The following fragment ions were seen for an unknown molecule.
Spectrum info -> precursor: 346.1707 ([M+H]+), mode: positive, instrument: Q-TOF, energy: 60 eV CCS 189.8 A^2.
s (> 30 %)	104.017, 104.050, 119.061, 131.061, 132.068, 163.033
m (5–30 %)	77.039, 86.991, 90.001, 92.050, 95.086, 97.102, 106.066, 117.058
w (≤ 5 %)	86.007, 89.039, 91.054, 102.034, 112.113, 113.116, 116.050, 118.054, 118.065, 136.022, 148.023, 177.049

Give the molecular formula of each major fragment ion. 106.066 C7H8N+; 104.050 C7H6N+; 104.017 C3H6NOS+; 92.050 C6H6N+; 77.039 C6H5+. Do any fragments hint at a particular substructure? 77.039 = phenyl. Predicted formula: C17H23N5OS. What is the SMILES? CC1CCC(NC(=O)CSCc2nnnn2-c2ccccc2)CC1. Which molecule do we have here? N-(4-methylcyclohexyl)-2-{[(1-phenyl-1H-1,2,3,4-tetrazol-5-yl)methyl]sulfanyl}acetamide.
